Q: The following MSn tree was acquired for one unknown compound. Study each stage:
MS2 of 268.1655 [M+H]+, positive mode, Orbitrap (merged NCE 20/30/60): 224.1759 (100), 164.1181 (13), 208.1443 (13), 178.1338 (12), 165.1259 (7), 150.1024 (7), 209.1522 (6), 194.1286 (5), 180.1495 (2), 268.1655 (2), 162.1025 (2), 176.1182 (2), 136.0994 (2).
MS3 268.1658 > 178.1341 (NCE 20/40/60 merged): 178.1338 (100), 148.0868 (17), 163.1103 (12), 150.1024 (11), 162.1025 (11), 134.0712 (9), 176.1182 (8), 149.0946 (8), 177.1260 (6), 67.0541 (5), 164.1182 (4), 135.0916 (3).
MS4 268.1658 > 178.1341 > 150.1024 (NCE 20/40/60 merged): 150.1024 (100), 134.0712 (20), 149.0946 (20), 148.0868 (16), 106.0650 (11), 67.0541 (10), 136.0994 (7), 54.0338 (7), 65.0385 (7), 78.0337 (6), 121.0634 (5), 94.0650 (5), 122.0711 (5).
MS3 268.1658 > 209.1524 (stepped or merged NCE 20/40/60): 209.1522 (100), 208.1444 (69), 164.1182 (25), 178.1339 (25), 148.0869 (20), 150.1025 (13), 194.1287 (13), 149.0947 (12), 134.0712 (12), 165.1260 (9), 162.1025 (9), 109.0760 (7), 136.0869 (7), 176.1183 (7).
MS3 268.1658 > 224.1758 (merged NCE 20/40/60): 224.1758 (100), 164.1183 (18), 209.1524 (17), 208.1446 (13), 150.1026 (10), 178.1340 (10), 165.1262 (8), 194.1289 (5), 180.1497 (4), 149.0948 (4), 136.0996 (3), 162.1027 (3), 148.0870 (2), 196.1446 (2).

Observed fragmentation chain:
C13H22N3O3+ -(C3H6O3)-> C10H16N3+ -(C2H4)-> C8H12N3+
C13H22N3O3+ -(C2H3O2)-> C11H19N3O+
C13H22N3O3+ -(CO2)-> C12H22N3O+
- Give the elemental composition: C13H21N3O3
- SMILES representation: CCN(CCO)c1cc(C(C)(C)C)nc(C(=O)O)n1
